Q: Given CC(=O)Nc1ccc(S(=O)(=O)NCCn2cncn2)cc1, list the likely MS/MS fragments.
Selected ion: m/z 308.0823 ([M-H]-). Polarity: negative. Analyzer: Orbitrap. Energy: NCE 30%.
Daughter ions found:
mz,intensity,formula
68.0249,736,C2H2N3-
134.0606,86,C8H8NO-
149.0480,90,
197.0148,151,
213.0348,27,C8H9N2O3S-
239.0496,999,C10H11N2O3S-
308.0829,337,C12H14N5O3S-
